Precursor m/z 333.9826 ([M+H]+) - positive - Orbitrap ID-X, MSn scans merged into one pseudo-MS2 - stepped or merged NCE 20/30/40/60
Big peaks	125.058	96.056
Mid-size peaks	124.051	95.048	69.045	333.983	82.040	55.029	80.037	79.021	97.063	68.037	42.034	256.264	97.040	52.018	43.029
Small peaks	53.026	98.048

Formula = C11H9Cl2N3O3S
Smiles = c1cc(Cl)c(Cl)c(S(=O)(=O)Nc2nccnc2OC)c1
